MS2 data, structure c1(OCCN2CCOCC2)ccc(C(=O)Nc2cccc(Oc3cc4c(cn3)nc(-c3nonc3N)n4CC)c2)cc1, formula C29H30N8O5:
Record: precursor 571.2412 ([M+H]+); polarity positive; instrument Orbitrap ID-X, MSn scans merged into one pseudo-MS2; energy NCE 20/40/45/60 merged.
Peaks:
picco 42.0339: 14, picco 70.0651: 20, picco 84.0807: 4, picco 114.0913: 100, picco 571.2413: 4
